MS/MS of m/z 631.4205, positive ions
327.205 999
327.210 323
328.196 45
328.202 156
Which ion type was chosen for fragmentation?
[2M+Na]+
Molecular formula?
C18H28N2O2
Peak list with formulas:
327.205 C18H28N2NaO2+
MS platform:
Bruker timsTOF Pro 2
Collision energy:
60 eV
Collision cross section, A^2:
245.8
